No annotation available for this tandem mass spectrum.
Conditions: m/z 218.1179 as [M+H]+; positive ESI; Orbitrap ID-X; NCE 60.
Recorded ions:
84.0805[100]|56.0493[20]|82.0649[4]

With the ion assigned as [M+H]+, the free molecule has mass 218.1179 - 1.0073 = 217.1106.
formula_candidates=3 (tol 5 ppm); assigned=C13H15NO2; error=+1.6 ppm; rdbe=7
MS2 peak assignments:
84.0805 C5H10N+, loss of C8H6O2; tetrahydropyridinium (piperidine type)
82.0649 C5H8N+, loss of C8H8O2
56.0493 C3H6N+, loss of C10H10O2
Possible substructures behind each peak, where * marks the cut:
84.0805 *C1CCCCN1*
82.0649 *C1CCCCN1*
Compound: O=C1C=C2C=CC3CC2(O1)C1CCCCN31; Formula: C13H15NO2
Class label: Organoheterocyclic compounds > Indolizidines
Where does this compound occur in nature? Flueggea suffruticosa, Flueggea virosa, Margaritaria indica, Margaritaria discoidea
